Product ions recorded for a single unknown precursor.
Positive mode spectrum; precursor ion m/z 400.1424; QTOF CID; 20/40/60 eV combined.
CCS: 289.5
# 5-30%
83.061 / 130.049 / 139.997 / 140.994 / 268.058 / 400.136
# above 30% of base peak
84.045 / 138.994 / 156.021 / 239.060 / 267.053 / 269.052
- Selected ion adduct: [M+H]+
- Which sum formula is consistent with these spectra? C21H22ClN3O3
- Structure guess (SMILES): NC(=O)CCC(NC(=O)c1ccc(Cl)cc1)C(=O)Nc1ccc2c(c1)CCC2
